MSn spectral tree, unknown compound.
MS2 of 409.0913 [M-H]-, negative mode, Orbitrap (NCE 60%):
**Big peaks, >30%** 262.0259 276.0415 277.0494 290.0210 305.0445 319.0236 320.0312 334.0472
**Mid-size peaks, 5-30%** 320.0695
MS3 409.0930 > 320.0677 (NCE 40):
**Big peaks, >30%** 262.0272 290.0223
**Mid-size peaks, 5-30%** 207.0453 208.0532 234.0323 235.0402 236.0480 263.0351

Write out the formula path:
C22H17O8- -(C3H5O3)-> C19H12O5-
- Top-ranked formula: C22H18O8
- Assign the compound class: Lignans, neolignans and related compounds > Arylnaphthalene lignans
- Write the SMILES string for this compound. c1(OC)cc(-c2c3c(c(O)c4cc5c(cc24)OCO5)COC3=O)cc(OC)c1OC
- Common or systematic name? Dehydropodophyllotoxin
- From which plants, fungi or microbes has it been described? Hernandia ovigera, Hernandia guianensis, Condea verticillata, Sinopodophyllum hexandrum and 3 more
